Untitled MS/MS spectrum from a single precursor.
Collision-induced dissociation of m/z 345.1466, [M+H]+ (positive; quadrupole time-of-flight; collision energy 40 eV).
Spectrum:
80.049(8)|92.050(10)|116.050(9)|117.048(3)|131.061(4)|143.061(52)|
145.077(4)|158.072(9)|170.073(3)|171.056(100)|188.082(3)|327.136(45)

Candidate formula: C19H16N6O. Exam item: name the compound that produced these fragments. 3-(1H-pyrazol-1-yl)-N-{1-[(pyridin-4-yl)methyl]-1H-pyrazol-3-yl}benzamide. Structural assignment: O=C(Nc1ccn(Cc2ccncc2)n1)c1cccc(-n2cccn2)c1.
